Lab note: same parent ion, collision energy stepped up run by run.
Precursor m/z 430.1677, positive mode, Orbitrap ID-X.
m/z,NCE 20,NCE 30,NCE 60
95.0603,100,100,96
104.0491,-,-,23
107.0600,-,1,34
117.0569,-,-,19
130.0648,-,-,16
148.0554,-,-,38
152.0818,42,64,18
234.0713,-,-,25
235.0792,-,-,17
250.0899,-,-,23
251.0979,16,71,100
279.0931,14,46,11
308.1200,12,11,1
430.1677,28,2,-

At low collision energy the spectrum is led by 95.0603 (C5H7N2+); at high energy, 251.0979 (C16H12FN2+) takes over.
Which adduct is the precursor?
[M+H]+
Suggest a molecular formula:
C24H20FN5O2
Structure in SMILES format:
c1cccc(-n2cc(CC(=O)NCC(=O)Nc3cccnc3)c(-c3ccc(F)cc3)n2)c1
